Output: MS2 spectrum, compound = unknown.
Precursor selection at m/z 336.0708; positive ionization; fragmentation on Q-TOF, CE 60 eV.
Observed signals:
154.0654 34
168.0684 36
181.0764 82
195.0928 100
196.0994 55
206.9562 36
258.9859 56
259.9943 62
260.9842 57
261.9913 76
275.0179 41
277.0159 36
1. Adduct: [M+H]+
2. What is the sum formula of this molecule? C15H18BrN3O
3. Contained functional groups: amide, aniline nitrogen, nitrile, benzene ring, piperidine, aryl bromide
4. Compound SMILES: N#Cc1cc(Br)ccc1N1CCCC(CCC(N)=O)C1
